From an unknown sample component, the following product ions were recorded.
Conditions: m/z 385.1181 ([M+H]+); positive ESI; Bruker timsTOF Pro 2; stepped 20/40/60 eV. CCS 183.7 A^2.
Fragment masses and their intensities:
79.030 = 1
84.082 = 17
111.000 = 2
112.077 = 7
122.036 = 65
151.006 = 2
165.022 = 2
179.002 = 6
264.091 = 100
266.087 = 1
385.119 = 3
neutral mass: 384.1102
precursor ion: C18H18ClN6O2+
fragments: 264.091 C13H15ClN3O+; 179.002 C8H4ClN2O+; 112.077 C6H10NO+; 84.082 C5H10N+
diagnostic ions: 84.082 = tetrahydropyridinium (piperidine type)
formula: C18H17ClN6O2
smiles: O=C(Nc1cccnn1)N1CCCC(c2nc(-c3ccc(Cl)cc3)no2)C1
